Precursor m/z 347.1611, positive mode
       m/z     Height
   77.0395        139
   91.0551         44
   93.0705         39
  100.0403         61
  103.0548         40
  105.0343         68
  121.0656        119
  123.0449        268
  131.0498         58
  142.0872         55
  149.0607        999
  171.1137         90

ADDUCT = [M+H]+
FORMULA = C18H22N2O5
DIAGNOSTIC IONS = 91.0551 = benzyl/tropylium; 77.0395 = phenyl
GROUPS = amide, carbamate, benzene ring, pyrrolidine
SMILES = N1(CC2CCN(C(=O)Cc3ccc4c(c3)OCCO4)C2)CCOC1=O
INSTRUMENT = Bruker timsTOF Pro 2
COLLISION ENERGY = 60 eV
CCS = 180.9
